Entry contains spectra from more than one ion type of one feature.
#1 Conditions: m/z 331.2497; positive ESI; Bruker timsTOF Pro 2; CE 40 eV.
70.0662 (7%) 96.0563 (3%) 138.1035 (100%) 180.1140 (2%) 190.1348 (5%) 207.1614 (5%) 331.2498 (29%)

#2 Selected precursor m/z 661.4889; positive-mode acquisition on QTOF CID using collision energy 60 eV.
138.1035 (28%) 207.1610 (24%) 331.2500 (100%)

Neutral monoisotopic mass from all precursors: 330.2424 from 331.2497 as [M+H]+, 330.2408 from 661.4889 as [2M+H]+.
Neutral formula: C19H30N4O. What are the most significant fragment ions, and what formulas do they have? from the [2M+H]+ precursor, 331.2500 C19H31N4O+; 207.1610 C11H19N4+; 138.1035 C7H12N3+. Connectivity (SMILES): CC(C)(CC(=O)N1CCCC1c1nnc2n1CCCCC2)C1CC1.
